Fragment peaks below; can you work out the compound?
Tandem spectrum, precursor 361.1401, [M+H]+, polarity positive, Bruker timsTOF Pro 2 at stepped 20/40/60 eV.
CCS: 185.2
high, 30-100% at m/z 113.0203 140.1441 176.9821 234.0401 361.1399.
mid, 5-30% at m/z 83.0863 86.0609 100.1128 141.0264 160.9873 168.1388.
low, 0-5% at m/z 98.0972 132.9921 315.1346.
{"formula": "C16H22F2N2O3S", "smiles": "CC(C)(NS(=O)(=O)c1ccc(F)c(F)c1)C(=O)NCC1CCCC1", "name": "N-(cyclopentylmethyl)-2-(3,4-difluorobenzenesulfonamido)-2-methylpropanamide"}
